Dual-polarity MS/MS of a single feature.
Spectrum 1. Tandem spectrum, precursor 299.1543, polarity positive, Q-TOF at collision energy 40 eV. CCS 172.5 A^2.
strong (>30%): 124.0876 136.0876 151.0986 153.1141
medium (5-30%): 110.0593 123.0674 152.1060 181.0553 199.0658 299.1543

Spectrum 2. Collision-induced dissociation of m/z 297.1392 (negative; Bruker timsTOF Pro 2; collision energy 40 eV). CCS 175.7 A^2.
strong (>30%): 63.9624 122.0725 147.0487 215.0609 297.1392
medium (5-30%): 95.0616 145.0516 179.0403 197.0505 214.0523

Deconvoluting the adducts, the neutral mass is 298.1470 from 299.1543 as [M+H]+, 298.1465 from 297.1392 as [M-H]-.
So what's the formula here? C13H22N4O2S
Fragment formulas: from the [M+H]+ precursor, 181.0553 C7H9N4S+; 153.1141 C7H13N4+; 151.0986 C7H11N4+; 136.0876 C7H10N3+; 124.0876 C6H10N3+
Can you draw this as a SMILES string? O=S(=O)(CC1CCCC1)NCc1nnc2n1CCCC2
